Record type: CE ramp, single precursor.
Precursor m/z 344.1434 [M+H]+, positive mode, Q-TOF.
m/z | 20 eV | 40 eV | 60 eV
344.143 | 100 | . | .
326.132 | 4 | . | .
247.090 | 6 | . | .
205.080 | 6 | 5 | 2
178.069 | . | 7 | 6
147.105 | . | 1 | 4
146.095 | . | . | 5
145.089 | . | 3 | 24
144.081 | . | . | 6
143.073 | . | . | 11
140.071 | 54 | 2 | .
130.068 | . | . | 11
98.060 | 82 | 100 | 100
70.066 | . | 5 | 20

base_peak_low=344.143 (C18H22N3O2S+); base_peak_high=98.060 (C5H8NO+)
1. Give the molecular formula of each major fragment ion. 140.071 C7H10NO2+, 98.060 C5H8NO+, 70.066 C4H8N+
2. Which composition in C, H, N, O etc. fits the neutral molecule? C18H21N3O2S
3. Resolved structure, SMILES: O=C(CC1CCCC(=O)N1)Nc1nc2c3c(ccc2s1)CCCC3
